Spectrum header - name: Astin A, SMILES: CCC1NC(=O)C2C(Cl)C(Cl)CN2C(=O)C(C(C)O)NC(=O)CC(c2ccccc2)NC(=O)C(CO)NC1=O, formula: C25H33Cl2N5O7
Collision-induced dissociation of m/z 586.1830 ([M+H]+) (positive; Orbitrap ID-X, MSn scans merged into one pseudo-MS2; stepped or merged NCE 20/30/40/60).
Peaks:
58.0651 (69), 60.0443 (6), 68.0494 (6), 77.0386 (17, C6H5+), 79.0542 (34, C6H7+), 95.0491 (6), 102.0105 (15), 103.0542 (53), 105.0658 (7), 106.0651 (100), 107.0489 (6), 131.0492 (52), 137.9873 (32), 186.0916 (12), 223.0403 (37), 232.0972 (50), 235.1082 (9), 251.0352 (35), 337.0834 (7), 338.0672 (29)
